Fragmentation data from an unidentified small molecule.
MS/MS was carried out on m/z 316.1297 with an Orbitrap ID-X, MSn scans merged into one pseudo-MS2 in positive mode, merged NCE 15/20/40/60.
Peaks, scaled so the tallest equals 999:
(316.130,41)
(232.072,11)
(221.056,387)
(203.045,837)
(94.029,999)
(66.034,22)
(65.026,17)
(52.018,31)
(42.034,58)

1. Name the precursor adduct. [M+H]+
2. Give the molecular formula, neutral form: C16H17N3O4
3. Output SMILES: Cc1nc(-c2ccco2)[nH]c(=O)c1C(=O)N1CCC2CC2(O)C1
